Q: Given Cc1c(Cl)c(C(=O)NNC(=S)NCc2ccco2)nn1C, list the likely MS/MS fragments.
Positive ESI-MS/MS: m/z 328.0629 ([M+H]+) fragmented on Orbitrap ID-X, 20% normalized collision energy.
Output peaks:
(81.033,100) <C5H5O+>, (157.016,10) <C6H6ClN2O+>, (174.043,5) <C6H9ClN3O+>, (175.027,19), (189.054,49) <C6H10ClN4O+>,
(231.010,6) <C7H8ClN4OS+>, (328.063,5) <C12H15ClN5O2S+>
